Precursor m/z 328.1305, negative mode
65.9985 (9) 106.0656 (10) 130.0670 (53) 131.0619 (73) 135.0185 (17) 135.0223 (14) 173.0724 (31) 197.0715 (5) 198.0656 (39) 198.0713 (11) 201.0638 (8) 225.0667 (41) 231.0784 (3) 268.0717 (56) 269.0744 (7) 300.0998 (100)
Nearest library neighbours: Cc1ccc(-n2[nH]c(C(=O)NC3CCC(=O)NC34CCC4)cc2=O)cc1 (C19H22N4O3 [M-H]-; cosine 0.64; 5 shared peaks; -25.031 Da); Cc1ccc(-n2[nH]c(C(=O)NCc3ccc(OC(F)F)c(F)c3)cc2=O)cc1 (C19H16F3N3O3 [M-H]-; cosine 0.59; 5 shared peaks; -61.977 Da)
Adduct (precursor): [M-H]-
Uncharged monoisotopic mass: 329.1376
Possible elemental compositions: C17H19N3O4 (+0.7 ppm), C12H20ClN7O2 (+3.3 ppm), C15H24NO5P (-4.4 ppm), C13H15N9O2 (+8.8 ppm), C12H25F2N3OS2 (-8.9 ppm); 48 CHNOPSFCl formulas within 10 ppm
What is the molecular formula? C17H19N3O4
Q: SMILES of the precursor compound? COC(=O)C1(NC(=O)c2cc(=O)n(-c3ccc(C)cc3)[nH]2)CCC1
Instrument: Bruker timsTOF Pro 2
CE: 40 eV
Collision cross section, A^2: 186.8
